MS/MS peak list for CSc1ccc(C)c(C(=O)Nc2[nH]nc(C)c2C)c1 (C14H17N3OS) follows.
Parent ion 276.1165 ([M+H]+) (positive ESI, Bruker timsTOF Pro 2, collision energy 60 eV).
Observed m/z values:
122.0189=100 <C7H6S+>|121.0112=98 <C7H5S+>|91.0548=52 <C7H7+>|78.0474=37|137.0425=33 <C8H9S+>|77.0395=28 <C6H5+>|97.0112=25|104.0625=24
Collision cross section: 166.5
